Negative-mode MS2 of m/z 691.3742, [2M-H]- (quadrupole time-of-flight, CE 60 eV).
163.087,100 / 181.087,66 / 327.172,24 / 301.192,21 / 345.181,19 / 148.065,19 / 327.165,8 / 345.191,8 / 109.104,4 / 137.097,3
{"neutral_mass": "346.1893", "formula": "C19H26N2O4", "fragments": "345.181 C19H25N2O4-, 327.172 C19H23N2O3-, 301.192 C18H25N2O2-, 181.087 C10H13O3-, 163.087 C9H11N2O-", "rdbe": "8", "smiles": "CC(=O)N(C)c1ccc(NC(=O)CC2(C(=O)O)CCCCCC2)cc1"}
